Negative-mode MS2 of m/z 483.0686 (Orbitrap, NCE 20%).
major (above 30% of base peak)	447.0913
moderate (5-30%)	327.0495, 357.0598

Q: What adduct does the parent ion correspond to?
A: [M+Cl]-
Q: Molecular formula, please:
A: C21H20O11
Q: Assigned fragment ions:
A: 447.0913 C21H19O11-
Q: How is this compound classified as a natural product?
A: Shikimates and Phenylpropanoids; Flavonoids; Flavones
Q: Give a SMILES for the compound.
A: O=c1cc(-c2ccc(O)c(O)c2)oc2c(C3OC(CO)C(O)C(O)C3O)c(O)cc(O)c12
Q: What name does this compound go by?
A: Orientin
Q: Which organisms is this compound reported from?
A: Passiflora incarnata, Vitex polygama, Trollius chinensis, Retama sphaerocarpa and 89 more
